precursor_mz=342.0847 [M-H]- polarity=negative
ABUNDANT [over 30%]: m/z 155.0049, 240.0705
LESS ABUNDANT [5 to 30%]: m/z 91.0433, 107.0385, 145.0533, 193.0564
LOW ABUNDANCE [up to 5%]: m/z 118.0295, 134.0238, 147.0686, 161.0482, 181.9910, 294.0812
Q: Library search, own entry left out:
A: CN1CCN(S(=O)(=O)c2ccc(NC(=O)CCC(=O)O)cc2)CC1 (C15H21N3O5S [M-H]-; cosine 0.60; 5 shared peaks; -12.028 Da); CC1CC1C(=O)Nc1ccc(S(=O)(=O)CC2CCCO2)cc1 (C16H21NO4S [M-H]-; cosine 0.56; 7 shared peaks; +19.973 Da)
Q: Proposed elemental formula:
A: C15H21NO4S2
Q: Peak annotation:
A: 294.0812 C14H16NO4S-; 240.0705 C11H14NO3S-; 155.0049 C6H5NO2S-; 145.0533 C9H7NO-; 91.0433 C6H5N-
Q: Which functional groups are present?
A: amide, sulfone, thioether, benzene ring
Q: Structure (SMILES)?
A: CSC(C)C(=O)Nc1ccc(S(=O)(=O)CC2CCCO2)cc1
Q: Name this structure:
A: 2-(methylsulfanyl)-N-{4-[(oxolan-2-yl)methanesulfonyl]phenyl}propanamide
Q: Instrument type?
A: Bruker timsTOF Pro 2
Q: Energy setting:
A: 40 eV
Q: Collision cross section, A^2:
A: 183.2
